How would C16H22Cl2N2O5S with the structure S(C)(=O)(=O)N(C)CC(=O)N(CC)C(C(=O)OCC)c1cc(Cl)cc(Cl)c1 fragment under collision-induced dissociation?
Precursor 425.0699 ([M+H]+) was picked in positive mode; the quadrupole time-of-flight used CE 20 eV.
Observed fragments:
major (over 30%) | 122.028	351.034	379.029
moderate (5 to 30%) | 230.998
minor (up to 5%) | 158.977	202.020	203.004	276.056	288.055	323.039	425.073
Collision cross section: 197.8
